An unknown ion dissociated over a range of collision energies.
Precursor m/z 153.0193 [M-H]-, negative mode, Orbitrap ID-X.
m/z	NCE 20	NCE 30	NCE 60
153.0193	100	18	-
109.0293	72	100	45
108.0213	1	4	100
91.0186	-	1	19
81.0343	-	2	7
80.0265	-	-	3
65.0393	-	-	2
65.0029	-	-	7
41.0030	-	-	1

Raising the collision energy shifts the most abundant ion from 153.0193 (C7H5O4-) to 108.0213 (C6H4O2-).
FRAGMENTS	109.0293 C6H5O2-; 108.0213 C6H4O2-; 91.0186 C6H3O-
FORMULA	C7H6O4
NAME	2,3-Dihydroxybenzoic acid
SMILES	O=C(O)c1cccc(O)c1O
